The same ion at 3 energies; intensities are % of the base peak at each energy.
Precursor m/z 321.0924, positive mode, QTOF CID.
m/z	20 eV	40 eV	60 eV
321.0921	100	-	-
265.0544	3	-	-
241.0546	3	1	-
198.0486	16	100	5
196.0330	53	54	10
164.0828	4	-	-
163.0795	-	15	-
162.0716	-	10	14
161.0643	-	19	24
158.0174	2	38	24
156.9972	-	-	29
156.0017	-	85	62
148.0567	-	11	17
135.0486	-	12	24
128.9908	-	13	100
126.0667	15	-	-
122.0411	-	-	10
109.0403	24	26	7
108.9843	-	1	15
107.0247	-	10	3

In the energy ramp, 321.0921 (C15H15ClFN4O+) starts as the base peak and 128.9908 (C6H3ClF+) ends as it.
Question: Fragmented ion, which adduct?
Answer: [M+H]+
Question: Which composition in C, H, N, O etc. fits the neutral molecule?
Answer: C15H14ClFN4O
Question: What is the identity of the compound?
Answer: N-[1-(3-chloro-4-fluorophenyl)pyrrolidin-3-yl]pyridazine-4-carboxamide
Question: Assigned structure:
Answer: O=C(NC1CCN(c2ccc(F)c(Cl)c2)C1)c1ccnnc1
